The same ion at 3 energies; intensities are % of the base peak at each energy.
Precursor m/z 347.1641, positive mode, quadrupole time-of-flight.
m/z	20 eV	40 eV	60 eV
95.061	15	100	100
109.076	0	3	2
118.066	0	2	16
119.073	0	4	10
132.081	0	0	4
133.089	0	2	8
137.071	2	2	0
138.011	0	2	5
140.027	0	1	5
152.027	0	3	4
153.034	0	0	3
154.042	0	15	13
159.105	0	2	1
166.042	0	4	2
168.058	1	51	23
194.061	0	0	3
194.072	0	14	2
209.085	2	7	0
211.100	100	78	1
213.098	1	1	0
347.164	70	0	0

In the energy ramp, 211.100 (C11H16ClN2+) starts as the base peak and 95.061 (C5H7N2+) ends as it.
Adduct: [M+H]+
Fragments: 211.100 C11H16ClN2+, 168.058 C9H11ClN+, 154.042 C8H9ClN+, 119.073 C8H9N+, 118.066 C8H8N+, 95.061 C5H7N2+
Formula: C18H23ClN4O
Smiles: CC1CN(c2cccc(Cl)c2)CCN1C(=O)CCc1cnn(C)c1
